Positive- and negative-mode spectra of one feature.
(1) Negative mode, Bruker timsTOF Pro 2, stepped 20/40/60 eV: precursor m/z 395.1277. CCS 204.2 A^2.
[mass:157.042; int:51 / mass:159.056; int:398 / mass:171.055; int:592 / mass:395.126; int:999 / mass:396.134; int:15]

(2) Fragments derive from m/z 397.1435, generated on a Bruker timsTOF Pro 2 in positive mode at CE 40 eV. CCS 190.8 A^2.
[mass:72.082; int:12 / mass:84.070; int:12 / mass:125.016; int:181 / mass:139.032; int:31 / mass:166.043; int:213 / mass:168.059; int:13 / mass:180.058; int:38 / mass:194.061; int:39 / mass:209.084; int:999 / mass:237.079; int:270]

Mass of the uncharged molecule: 396.1350 from 395.1277 as [M-H]-; 396.1362 from 397.1435 as [M+H]+.
formula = C21H21ClN4O2
fragments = from the [M+H]+ precursor, 237.079 C12H14ClN2O+; 209.084 C11H14ClN2+; 180.058 C10H11ClN+; 166.043 C9H9ClN+; 125.016 C7H6Cl+
smiles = O=C1CN(CCc2nc3ccccc3c(=O)[nH]2)CCN1Cc1ccc(Cl)cc1
